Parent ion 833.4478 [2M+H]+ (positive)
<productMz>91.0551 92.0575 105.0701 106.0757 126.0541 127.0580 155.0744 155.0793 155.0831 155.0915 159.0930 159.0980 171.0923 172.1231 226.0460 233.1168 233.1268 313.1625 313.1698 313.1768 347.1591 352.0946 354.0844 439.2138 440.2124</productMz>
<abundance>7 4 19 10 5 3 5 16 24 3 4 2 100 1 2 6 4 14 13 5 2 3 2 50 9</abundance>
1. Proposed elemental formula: C25H28N4O2
2. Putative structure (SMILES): c1ccccc1Cn1cc(CN(C)C(=O)C2CC(=O)N(C(C)c3ccccc3)C2)cn1
3. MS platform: Bruker timsTOF Pro 2
4. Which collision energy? 60 eV
5. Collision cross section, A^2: 278.5
